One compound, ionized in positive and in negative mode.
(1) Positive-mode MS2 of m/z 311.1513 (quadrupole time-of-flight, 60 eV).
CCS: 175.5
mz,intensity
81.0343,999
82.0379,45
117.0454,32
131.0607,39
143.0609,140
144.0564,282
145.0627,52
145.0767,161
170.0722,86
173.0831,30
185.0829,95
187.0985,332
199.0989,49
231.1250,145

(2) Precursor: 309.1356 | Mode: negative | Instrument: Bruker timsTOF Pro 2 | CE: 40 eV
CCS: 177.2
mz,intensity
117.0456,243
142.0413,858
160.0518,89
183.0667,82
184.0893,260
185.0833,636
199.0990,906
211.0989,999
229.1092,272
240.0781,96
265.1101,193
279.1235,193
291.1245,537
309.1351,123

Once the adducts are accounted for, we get 310.1440 from 311.1513 as [M+H]+; 310.1429 from 309.1356 as [M-H]-.
{"formula": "C17H18N4O2", "fragments": "from the [M-H]- precursor, 291.1245 C17H15N4O-; 211.0989 C12H11N4-; 199.0990 C11H11N4-; 185.0833 C10H9N4-; 142.0413 C8H4N3-", "name": "N-[(furan-2-yl)methyl]-2-(morpholin-4-yl)quinazolin-4-amine", "smiles": "c1coc(CNc2nc(N3CCOCC3)nc3ccccc23)c1"}
